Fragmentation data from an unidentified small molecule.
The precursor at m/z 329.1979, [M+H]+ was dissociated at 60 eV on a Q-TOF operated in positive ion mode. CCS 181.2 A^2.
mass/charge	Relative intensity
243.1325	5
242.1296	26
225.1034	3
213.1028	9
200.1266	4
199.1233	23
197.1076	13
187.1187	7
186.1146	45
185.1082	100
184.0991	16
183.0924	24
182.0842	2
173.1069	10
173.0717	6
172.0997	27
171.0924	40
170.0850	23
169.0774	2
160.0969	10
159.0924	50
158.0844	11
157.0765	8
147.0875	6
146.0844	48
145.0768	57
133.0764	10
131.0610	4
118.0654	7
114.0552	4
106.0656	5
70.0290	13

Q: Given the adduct [M+H]+, what is the neutral mass? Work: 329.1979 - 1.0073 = 328.1906 Da.
My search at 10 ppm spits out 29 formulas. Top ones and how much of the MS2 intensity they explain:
C9H26FN8O2P +1.8 ppm, 74%
C18H24N4O2 +2.1 ppm, 88%
C11H21FN10O +6.8 ppm, 81%
C13H22F2N8 -8.9 ppm, 57%
Going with C18H24N4O2 here - most fragments fit it, +2.1 ppm off, RDBE 9.
Fragment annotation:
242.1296 C14H16N3O+, loss of morpholine (C4H9NO)
185.1082 C12H13N2+, loss of C6H12N2O2
172.0997 C11H12N2+, loss of C7H13N2O2
171.0924 C11H11N2+, loss of C7H14N2O2
159.0924 C10H11N2+, loss of C8H14N2O2
146.0844 C9H10N2+, loss of C9H15N2O2
145.0768 C9H9N2+, loss of C9H16N2O2
Substructure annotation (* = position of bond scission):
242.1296 *C(=O)N1CCCC(c2nc3cc(C)ccc3[nH]2)C1
146.0844 *C(*)c1nc2cc(C)ccc2[nH]1
145.0768 *C(*)c1nc2cc(C)ccc2[nH]1
Identified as Cc1ccc2[nH]c(C3CCCN(C(=O)N4CCOCC4)C3)nc2c1 (molecular formula C18H24N4O2).
